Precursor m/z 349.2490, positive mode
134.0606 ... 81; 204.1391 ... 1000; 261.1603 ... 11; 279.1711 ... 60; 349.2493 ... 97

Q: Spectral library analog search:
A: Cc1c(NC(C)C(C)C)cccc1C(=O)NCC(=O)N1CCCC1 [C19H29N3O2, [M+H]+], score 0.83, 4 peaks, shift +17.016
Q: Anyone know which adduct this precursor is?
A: [M+H]+
Q: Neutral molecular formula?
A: C20H32N2O3
Q: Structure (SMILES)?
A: C1CC(C(O)CNC(=O)c2cccc(NC(C)C(C)C)c2C)CCO1
Q: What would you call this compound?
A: N-[2-hydroxy-2-(oxan-4-yl)ethyl]-2-methyl-3-[(3-methylbutan-2-yl)amino]benzamide
Q: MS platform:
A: Bruker timsTOF Pro 2
Q: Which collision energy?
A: 20 eV
Q: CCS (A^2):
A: 198.3
